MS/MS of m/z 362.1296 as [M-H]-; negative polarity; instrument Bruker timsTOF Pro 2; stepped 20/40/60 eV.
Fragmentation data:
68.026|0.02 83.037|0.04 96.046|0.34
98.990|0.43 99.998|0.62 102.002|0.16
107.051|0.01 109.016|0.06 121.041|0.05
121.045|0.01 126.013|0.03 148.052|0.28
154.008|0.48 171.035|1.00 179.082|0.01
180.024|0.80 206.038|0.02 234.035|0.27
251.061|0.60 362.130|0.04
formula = C16H21N5O3S
name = 1-cyclopentyl-3-[2-({4-[(furan-2-yl)methyl]-4H-1,2,4-triazol-3-yl}sulfanyl)propanoyl]urea
smiles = CC(Sc1nncn1Cc1ccco1)C(=O)NC(=O)NC1CCCC1
